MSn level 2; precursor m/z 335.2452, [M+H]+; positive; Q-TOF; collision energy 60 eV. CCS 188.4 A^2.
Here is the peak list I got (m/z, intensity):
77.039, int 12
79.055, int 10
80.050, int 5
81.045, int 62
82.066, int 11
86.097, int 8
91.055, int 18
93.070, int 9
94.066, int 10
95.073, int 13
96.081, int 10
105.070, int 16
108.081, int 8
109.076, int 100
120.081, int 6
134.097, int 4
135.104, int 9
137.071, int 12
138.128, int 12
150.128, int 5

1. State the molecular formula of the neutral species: C18H30N4O2
2. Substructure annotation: amide; alcohol; tertiary amine; pyrazole
3. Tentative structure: CCn1ccc(CC(=O)NC2CC3(CC2O)CN(C)C3C(C)C)n1
4. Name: 2-(1-ethyl-1H-pyrazol-3-yl)-N-[(6R,7R)-7-hydroxy-2-methyl-1-(propan-2-yl)-2-azaspiro[3.4]octan-6-yl]acetamide
